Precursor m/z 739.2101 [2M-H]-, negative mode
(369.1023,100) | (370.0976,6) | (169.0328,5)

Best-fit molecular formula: C18H18N4O3S
Instrument: Bruker timsTOF Pro 2
Collision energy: 60 eV
Collision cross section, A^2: 277.3
